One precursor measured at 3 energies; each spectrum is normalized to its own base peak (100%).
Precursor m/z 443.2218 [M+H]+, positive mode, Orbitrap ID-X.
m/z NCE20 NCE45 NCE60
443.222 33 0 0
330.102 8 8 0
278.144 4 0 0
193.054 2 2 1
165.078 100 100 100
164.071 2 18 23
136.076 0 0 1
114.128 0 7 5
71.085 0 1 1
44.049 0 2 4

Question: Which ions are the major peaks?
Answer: 165.078 C9H11NO2+; 164.071 C9H10NO2+
Question: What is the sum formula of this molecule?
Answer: C22H30N6O2S
Question: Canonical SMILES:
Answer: CN(C)c1cc2c(cc1Sc1nc3c(N)nccc3n1CCNCC(C)(C)C)OCO2
